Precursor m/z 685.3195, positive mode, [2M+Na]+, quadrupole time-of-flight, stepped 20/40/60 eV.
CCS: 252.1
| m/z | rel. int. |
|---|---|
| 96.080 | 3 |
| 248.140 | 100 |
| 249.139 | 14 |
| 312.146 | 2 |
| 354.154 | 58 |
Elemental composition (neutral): C16H21N5O3. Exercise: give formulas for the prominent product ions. 354.154 C16H21N5NaO3+. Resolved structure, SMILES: COc1ncccc1C(=O)NC1CCCN(Cc2noc(C)n2)C1.
